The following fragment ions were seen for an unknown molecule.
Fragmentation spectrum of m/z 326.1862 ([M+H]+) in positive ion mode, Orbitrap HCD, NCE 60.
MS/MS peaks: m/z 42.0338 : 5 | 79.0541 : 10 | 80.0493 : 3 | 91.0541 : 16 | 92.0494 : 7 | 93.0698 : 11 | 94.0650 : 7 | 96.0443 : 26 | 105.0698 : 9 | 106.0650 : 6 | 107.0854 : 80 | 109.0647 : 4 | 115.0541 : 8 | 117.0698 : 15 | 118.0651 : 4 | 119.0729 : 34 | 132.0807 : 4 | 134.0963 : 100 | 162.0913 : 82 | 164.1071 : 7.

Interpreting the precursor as [M+H]+ gives M = 326.1862 - 1.0073, i.e. 325.1789 Da.
Accurate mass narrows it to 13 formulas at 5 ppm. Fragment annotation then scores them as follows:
C19H23N3O2 -0.3 ppm, 100%
C16H24FN3O3 -3.8 ppm, 100%
C12H20FN9O +4.4 ppm, 100%
Candidate C19H23N3O2 preferred (-0.3 ppm, RDBE 10); candidates such as C16H24FN3O3 achieve the same coverage only with more heteroatom kinds.
Interpreting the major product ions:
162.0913 C10H12NO+, loss of C9H12N2O
134.0963 C9H12N+, loss of C10H12N2O2
119.0729 C8H9N+, loss of C11H15N2O2
117.0698 C9H9+, loss of C10H15N3O2
115.0541 C9H7+, loss of C10H17N3O2
105.0698 C8H9+, loss of C11H15N3O2
96.0443 C5H6NO+, loss of C14H18N2O
Fragment-to-structure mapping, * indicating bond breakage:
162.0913 *C(=O)c1ccc(C(C)C)nc1C
134.0963 *c1ccc(C(C)C)nc1C
96.0443 *Oc1ccccn1
Note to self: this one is Cc1nc(C(C)C)ccc1C(=O)N1CCC(Oc2ccccn2)C1, C19H23N3O2.
